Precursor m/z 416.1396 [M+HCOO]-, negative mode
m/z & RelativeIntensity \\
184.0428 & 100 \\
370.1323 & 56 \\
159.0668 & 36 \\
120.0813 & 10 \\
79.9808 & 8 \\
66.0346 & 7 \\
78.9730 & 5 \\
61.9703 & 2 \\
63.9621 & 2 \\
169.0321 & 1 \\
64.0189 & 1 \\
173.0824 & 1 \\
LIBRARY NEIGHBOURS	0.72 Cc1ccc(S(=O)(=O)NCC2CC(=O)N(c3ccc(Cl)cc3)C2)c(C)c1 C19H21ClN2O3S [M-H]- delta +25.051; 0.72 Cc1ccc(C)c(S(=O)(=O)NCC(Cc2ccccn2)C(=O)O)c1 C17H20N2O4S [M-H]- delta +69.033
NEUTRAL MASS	371.1416
CANDIDATE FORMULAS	C18H21N5O2S (-0.5 ppm), C12H20F3N5O5 (-0.7 ppm), C15H25ClF3N3S (+1.1 ppm), C16H15F2N9 (-1.2 ppm), C13H24F2N3O5P (-2.1 ppm); 38 CHNOPSFCl formulas within 5 ppm
FORMULA	C18H21N5O2S
GROUPS	sulfonamide; benzene ring
SMILES	Cc1ccc(C)c(S(=O)(=O)NCCNc2ccc(-n3cccc3)nn2)c1
INSTRUMENT	Orbitrap ID-X, MSn scans merged into one pseudo-MS2
COLLISION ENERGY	NCE 15/20/40/60 merged
